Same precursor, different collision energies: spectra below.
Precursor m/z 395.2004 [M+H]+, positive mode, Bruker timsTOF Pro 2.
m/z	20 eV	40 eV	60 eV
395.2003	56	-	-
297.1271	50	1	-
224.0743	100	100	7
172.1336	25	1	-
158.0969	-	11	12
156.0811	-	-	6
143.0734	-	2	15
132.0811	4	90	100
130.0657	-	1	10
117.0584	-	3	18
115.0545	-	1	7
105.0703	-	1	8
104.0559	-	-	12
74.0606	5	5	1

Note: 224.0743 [C11H14NO2S+] is the top peak at low CE, replaced by 132.0811 [C9H10N+] once the energy is high.
Predicted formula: C20H30N2O4S
Common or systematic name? 2-{3-[1-({1,9-dioxaspiro[5.5]undecan-4-yl}amino)ethyl]phenyl}-1lambda6,2-thiazolidine-1,1-dione
Enter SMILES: CC(NC1CCOC2(CCOCC2)C1)c1cccc(N2CCCS2(=O)=O)c1
